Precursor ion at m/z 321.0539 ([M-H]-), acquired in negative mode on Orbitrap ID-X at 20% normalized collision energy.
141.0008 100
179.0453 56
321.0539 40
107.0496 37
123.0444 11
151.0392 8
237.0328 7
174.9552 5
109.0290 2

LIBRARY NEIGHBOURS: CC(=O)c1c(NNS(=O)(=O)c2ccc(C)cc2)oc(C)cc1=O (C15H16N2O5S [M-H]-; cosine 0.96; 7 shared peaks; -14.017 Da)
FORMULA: C14H14N2O5S
FRAGMENTS: 179.0453 C8H7N2O3-; 151.0392 C8H7O3-; 141.0008 C6H5O2S-
SMILES: CC(=NNS(=O)(=O)c1ccccc1)c1c(O)cc(C)oc1=O
